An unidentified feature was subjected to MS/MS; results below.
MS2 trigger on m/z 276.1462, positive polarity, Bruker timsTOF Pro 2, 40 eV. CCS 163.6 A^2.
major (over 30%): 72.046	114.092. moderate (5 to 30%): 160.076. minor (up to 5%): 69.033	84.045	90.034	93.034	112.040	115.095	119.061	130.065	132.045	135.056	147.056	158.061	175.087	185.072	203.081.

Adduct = [M+H]+
Neutral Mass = 275.1382
Precursor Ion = C13H18N5O2+
Fragments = 114.092 C6H12NO+; 72.046 C3H6NO+
Formula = C13H17N5O2
Rdbe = 8
Groups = amide, benzene ring
Smiles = c1(=O)n(CCCC(=O)N(C)C)nnn1-c1ccccc1
